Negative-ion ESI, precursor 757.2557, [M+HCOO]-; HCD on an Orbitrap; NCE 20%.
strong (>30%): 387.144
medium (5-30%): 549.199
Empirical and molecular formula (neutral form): C33H44O17. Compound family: Lignans, neolignans and related compounds / Lignan glycosides. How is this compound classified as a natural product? Shikimates and Phenylpropanoids / Lignans / Furofuranoid lignans. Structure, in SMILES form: COc1cc(C2OCC3C(c4cc(OC)c(OC5OC(CO)C(O)C(O)C5O)c(OC)c4)OCC23)ccc1OC1OC(CO)C(O)C(O)C1O. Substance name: (+)-Medioresinol Di-O-. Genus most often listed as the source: Eleutherococcus.
